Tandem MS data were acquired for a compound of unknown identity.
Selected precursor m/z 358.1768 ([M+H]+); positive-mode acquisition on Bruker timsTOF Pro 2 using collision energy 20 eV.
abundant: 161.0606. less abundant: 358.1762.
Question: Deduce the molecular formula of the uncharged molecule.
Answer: C19H23N3O4
Question: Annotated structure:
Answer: COc1ccc2oc(CN3CCCC(O)(Cc4nc(C)no4)C3)cc2c1
Question: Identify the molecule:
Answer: 1-[(5-methoxy-1-benzofuran-2-yl)methyl]-3-[(3-methyl-1,2,4-oxadiazol-5-yl)methyl]piperidin-3-ol
